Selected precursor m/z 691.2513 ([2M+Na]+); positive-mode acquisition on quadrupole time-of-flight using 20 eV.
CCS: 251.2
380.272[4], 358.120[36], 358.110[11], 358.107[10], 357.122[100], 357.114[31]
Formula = C15H18F4N2O2
Rdbe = 6
